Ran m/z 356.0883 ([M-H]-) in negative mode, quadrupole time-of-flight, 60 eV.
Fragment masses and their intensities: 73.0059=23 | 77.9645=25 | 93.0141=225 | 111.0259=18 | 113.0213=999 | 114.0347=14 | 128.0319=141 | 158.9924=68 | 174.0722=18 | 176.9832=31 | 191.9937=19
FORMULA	C15H17F2N3O3S
SMILES	Cc1nnc(CC2CCC(NS(=O)(=O)c3cccc(F)c3F)C2)o1
